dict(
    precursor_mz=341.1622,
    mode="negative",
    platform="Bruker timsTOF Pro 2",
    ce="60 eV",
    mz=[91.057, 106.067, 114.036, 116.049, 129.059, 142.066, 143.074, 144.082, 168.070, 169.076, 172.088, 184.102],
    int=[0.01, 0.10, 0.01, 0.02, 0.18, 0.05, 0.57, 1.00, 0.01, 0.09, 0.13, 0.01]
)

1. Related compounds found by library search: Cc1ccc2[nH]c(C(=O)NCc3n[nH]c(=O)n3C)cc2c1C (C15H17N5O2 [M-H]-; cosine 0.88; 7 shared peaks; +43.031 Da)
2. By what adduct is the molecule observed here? [M-H]-
3. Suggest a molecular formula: C18H22N4O3
4. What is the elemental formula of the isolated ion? C18H21N4O3-
5. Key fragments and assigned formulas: 172.088 C10H10N3-; 106.067 C7H8N-
6. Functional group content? carboxylic acid; amide; benzene ring
7. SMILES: C1CC1N(CC(C)C(=O)O)C(=O)c1nnn(-c2ccc(C)cc2)c1C
